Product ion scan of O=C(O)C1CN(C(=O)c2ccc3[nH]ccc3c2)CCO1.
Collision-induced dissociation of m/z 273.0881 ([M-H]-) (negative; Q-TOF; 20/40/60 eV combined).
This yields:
{116.048, 0.17}  {129.058, 0.13}  {141.045, 0.10}  {155.061, 0.21}  {185.071, 0.78}  {273.088, 1.00}.
